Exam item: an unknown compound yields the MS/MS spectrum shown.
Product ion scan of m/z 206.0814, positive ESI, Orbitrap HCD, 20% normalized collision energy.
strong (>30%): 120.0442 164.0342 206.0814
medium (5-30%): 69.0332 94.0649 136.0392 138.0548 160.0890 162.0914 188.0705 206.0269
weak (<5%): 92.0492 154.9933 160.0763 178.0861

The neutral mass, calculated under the [M+H]+ assumption, is 206.0814 - 1.0073 = 205.0741 Da.
My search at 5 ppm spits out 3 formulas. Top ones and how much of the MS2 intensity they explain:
C11H11NO3 +1.1 ppm, 98%
C9H13F2NS +2.2 ppm, 43%
C8H12FNO4 -4.4 ppm, 27%
m/z 120.0442 unexplained by C9H13F2NS; explained by C11H11NO3 as C7H6NO+.
Top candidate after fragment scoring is C11H11NO3 at +1.1 ppm with RDBE 7.
Fragment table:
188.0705 C11H10NO2+, loss of water (H2O)
178.0861 C10H12NO2+, loss of carbon monoxide (CO)
164.0342 C8H6NO3+, loss of C3H6
162.0914 C10H12NO+, loss of carbon dioxide (CO2)
138.0548 C7H8NO2+, loss of C4H4O
136.0392 C7H6NO2+, loss of C4H6O
120.0442 C7H6NO+, loss of C4H6O2
94.0649 C6H8N+, loss of C5H4O3
69.0332 C4H5O+, loss of C7H7NO2
Parts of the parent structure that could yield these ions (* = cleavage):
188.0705 *C(=O)c1ccc(NC(=O)C2CC2)cc1
164.0342 *C(=O)Nc1ccc(C(=O)O)cc1
162.0914 *c1ccc(NC(=O)C2CC2)cc1
138.0548 *Nc1ccc(C(=O)O)cc1
Our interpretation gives 4-[(cyclopropylcarbonyl)amino]benzoic acid (C11H11NO3): O=C(O)c1ccc(NC(=O)C2CC2)cc1
